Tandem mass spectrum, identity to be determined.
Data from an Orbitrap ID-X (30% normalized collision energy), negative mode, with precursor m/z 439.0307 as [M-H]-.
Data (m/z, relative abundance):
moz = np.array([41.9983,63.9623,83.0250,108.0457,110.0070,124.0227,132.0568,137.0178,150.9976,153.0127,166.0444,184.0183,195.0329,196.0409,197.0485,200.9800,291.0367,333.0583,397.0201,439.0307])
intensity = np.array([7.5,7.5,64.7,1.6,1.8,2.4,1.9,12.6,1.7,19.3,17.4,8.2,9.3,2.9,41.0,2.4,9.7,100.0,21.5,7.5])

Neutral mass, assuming [M-H]-: 439.0307 + 1.0073 = 440.0380 Da.
Of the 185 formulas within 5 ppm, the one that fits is C17H17ClN4O4S2 (0.0 ppm, RDBE 11).
Formulas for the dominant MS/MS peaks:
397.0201 C15H14ClN4O3S2-, loss of C2H2O
197.0485 C9H10ClN2O-, loss of C8H6N2O3S2
195.0329 C9H8ClN2O-, loss of C8H8N2O3S2
137.0178 C6H5N2S-, loss of C11H11ClN2O4S
83.0250 C3H3N2O-, loss of C14H13ClN2O3S2
Name: N-[(2-CHLOROPHENYL)METHYL]-2-[2-METHYL-5-(5-METHYL-1,2,4-OXADIAZOL-3-YL)THIOPHENE-3-SULFONAMIDO]ACETAMIDE; Formula: C17H17ClN4O4S2; SMILES: Cc1nc(-c2cc(S(=O)(=O)NCC(=O)NCc3ccccc3Cl)c(C)s2)no1
